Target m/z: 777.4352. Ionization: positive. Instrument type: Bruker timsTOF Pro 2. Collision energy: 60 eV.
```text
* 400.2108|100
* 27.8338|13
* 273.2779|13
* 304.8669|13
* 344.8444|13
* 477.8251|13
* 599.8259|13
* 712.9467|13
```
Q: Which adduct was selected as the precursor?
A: [2M+Na]+
Q: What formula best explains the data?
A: C22H27N5O
